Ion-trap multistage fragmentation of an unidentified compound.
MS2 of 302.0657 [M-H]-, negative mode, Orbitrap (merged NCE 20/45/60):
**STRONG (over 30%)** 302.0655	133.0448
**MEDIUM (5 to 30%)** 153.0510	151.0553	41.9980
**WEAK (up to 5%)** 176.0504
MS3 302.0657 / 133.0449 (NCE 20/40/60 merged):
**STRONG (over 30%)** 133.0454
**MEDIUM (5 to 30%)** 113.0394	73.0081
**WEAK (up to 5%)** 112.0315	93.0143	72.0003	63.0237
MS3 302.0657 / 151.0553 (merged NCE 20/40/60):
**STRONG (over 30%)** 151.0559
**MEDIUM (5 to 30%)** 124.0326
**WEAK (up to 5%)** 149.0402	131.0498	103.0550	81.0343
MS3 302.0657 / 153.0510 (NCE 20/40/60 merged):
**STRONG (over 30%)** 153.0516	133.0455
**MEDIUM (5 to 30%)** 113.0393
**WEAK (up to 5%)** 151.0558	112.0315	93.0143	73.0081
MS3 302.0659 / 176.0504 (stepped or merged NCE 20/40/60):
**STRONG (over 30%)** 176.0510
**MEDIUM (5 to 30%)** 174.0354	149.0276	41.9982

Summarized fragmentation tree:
C13H14F2NO3S-, minus C4H8FNO3S gives C9H6F-
C13H14F2NO3S-, minus C4H7NO3S gives C9H7F2-
{"formula": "C13H15F2NO3S", "smiles": "CCCS(=O)(=O)NC(=O)c1cc(C2CC2)c(F)cc1F"}
